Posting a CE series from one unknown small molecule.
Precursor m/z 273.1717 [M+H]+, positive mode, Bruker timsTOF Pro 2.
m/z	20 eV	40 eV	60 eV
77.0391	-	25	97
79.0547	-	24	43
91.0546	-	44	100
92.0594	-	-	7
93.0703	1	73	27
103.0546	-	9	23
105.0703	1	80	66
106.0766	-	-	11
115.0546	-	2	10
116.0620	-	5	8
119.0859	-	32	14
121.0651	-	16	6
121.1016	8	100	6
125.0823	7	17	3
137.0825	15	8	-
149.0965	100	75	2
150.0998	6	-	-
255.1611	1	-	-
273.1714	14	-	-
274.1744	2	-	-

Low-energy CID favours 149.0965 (C10H13O+), whereas high-energy CID favours 91.0546 (C7H7+).
Write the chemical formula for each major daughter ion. 149.0965 C10H13O+; 137.0825 C6H9N4+; 125.0823 C5H9N4+; 121.1016 C9H13+; 121.0651 C8H9O+; 119.0859 C9H11+; 115.0546 C9H7+; 105.0703 C8H9+
Neutral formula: C15H20N4O
Compound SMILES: Cc1nnc(NCc2c(C)cc(CO)cc2C)nc1C
